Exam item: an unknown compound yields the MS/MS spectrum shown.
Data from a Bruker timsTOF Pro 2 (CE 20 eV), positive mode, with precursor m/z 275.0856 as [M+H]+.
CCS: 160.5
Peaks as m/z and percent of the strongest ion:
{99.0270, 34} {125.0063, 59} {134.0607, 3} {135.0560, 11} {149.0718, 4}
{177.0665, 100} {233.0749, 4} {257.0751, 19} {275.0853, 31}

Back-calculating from [M+H]+, 275.0856 - 1.0073 yields a neutral mass of 274.0783 Da.
Formula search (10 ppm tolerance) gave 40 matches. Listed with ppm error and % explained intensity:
C11H15FN2O3S -1.5 ppm, 100%
C14H14N2O2S +2.6 ppm, 100%
C7H11FN8OS +8.3 ppm, 100%
Equal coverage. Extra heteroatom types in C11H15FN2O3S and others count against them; C14H14N2O2S stands (+2.6 ppm, RDBE 9).
Key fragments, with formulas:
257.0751 C14H13N2OS+, loss of water (H2O)
233.0749 C12H13N2OS+, loss of ketene (C2H2O)
177.0665 C9H9N2O2+, loss of C5H6S
149.0718 C8H9N2O+, loss of C6H6OS
135.0560 C7H7N2O+, loss of C7H8OS
125.0063 C6H5OS+, loss of C8H10N2O
99.0270 C5H7S+, loss of C9H8N2O2
Suggested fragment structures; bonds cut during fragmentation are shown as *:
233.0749 *Nc1cccc(NC(=O)c2sccc2C)c1
177.0665 *C(=O)Nc1cccc(NC(C)=O)c1
149.0718 *Nc1cccc(NC(C)=O)c1
125.0063 *C(=O)c1sccc1C
Structure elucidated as CC(=O)Nc1cccc(NC(=O)c2sccc2C)c1; its formula is C14H14N2O2S.
